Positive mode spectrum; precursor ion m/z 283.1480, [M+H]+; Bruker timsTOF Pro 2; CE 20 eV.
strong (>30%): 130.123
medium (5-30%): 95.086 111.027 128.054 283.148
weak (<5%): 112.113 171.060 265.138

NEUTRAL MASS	282.1402
PRECURSOR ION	C14H23N2O2S+
FRAGMENTS	265.138 C14H21N2OS+, 171.060 C7H11N2OS+, 130.123 C7H16NO+, 128.054 C6H10NS+, 111.027 C6H7S+, 95.086 C7H11+
NEUTRAL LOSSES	H2O (water) to 265.138
FORMULA	C14H22N2O2S
GROUPS	alcohol; urea; thiophene
SMILES	O=C(NCCc1cccs1)NC1CCCCC1CO
